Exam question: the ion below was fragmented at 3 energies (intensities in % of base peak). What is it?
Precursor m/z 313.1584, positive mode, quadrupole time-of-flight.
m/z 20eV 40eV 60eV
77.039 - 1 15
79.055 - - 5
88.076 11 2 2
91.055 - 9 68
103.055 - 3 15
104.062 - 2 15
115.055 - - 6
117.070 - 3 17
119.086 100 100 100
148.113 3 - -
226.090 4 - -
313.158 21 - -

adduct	[M+H]+
fragments	119.086 C9H11+; 117.070 C9H9+; 104.062 C8H8+; 103.055 C8H7+; 91.055 C7H7+; 88.076 C4H10NO+; 77.039 C6H5+
formula	C15H24N2O3S
smiles	Cc1cc(C)cc(CNCCS(=O)(=O)N2CCOCC2)c1
name	[(3,5-dimethylphenyl)methyl][2-(morpholine-4-sulfonyl)ethyl]amine
